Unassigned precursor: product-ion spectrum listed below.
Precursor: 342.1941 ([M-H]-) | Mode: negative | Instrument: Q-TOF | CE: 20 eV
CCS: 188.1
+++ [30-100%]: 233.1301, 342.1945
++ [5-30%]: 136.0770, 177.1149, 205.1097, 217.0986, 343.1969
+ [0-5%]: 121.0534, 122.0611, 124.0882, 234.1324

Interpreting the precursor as [M-H]- gives M = 342.1941 + 1.0073, i.e. 343.2014 Da.
10 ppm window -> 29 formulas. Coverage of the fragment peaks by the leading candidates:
C18H25N5O2 +1.6 ppm, 93%
C15H26FN5O3 -1.7 ppm, 86%
C18H33NOS2 +3.0 ppm, 96%
C13H26ClN9 +4.1 ppm, 96%
C15H29N5O2S -8.2 ppm, 86%
The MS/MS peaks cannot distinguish C18H25N5O2 from C13H26ClN9. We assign C18H25N5O2 (+1.6 ppm error, RDBE 9).
Can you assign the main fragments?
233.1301 C13H17N2O2-, loss of C5H7N3
217.0986 C12H13N2O2-, loss of C6H11N3
205.1097 C10H13N4O-, loss of C8H11NO
177.1149 C9H13N4-, loss of C9H11NO2
136.0770 C8H10NO-, loss of C10H14N4O
122.0611 C7H8NO-, loss of C11H16N4O
121.0534 C5H5N4-, loss of C13H19NO2
Observed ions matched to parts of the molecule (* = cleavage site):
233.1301 *N1CCCC1C(=O)Nc1cc(C)ccc1OC
205.1097 *C(=O)C1CCCN1Cc1n[nH]c(CC)n1
177.1149 *C1CCCN1Cc1n[nH]c(CC)n1
136.0770 *Nc1cc(C)ccc1OC
Solution: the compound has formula C18H25N5O2 and SMILES CCc1nc(CN2CCCC2C(=O)Nc2cc(C)ccc2OC)n[nH]1.
